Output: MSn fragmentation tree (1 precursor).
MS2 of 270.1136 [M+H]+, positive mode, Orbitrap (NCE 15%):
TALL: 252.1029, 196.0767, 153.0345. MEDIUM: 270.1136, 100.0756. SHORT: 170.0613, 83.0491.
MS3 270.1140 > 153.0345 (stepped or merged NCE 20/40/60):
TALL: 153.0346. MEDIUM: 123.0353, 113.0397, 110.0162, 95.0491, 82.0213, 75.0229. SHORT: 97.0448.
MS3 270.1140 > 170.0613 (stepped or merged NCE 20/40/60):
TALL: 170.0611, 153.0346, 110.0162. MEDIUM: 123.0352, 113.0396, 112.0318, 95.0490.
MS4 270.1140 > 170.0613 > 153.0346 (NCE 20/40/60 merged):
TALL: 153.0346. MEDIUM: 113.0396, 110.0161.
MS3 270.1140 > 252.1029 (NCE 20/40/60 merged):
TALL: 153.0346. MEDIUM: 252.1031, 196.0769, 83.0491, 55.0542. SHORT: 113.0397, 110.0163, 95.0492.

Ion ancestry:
C13H17FNO4+ -(C5H11NO2)-> C8H6FO2+
C13H17FNO4+ -(C5H8O2)-> C8H9FNO2+ -(H3N)-> C8H6FO2+
C13H17FNO4+ -(H2O)-> C13H15FNO3+
Assigned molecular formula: C13H16FNO4. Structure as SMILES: COc1ccc(C(=O)NC(C)C(C)C(=O)O)c(F)c1. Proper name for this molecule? 3-[(2-fluoro-4-methoxyphenyl)formamido]-2-methylbutanoic acid.
